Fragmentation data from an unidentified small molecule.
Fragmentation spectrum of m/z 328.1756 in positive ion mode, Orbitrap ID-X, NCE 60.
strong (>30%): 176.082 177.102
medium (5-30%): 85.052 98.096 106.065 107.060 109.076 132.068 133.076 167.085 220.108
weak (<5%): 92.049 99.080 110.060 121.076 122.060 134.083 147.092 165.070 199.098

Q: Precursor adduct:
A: [M+H]+
Q: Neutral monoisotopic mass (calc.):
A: 327.1695
Q: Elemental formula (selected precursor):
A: C17H22N5O2+
Q: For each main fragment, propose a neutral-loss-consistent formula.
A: 220.108 C11H14N3O2+, 177.102 C10H13N2O+, 176.082 C9H10N3O+
Q: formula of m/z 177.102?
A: C10H13N2O+
Q: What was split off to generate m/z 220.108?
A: C6H8N2
Q: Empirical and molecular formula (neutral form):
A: C17H21N5O2
Q: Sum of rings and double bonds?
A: 10
Q: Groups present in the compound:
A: amide; pyridine; morpholine; pyrimidine
Q: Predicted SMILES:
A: O1CCN(c2ccc(CNC(=O)c3ncnc(C)c3C)cn2)CC1
